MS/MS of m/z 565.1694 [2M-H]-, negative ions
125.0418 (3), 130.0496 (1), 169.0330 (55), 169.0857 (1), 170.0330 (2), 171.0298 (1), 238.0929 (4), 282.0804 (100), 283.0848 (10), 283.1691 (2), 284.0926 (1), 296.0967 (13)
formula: C13H17NO4S
rdbe: 6
groups: carboxylic acid, amide, morpholine, thiophene
smiles: CC(Cc1cccs1)C(=O)N1CCOCC1C(=O)O
instrument: Bruker timsTOF Pro 2
collision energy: 20/40/60 eV combined
ccs: 225.6
